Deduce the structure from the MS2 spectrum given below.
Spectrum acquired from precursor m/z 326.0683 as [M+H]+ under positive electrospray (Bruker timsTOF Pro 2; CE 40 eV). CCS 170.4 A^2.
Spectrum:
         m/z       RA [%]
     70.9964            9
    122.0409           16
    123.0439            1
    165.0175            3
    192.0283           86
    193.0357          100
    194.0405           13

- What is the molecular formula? C15H16FNO2S2
- Identity: 4-[(cyclopentanesulfonyl)methyl]-2-(2-fluorophenyl)-1,3-thiazole
- Inferred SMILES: O=S(=O)(Cc1csc(-c2ccccc2F)n1)C1CCCC1
